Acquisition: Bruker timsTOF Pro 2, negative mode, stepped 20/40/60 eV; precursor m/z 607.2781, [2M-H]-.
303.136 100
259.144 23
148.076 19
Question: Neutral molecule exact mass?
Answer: 304.1423
Question: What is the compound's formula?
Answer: C16H20N2O4
Question: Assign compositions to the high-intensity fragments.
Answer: 303.136 C16H19N2O4-, 259.144 C15H19N2O2-, 148.076 C9H10NO-
Question: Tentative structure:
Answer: C(=O)(c1ccc(C(=O)NC2(C(=O)O)CCCC2)cc1)N(C)C
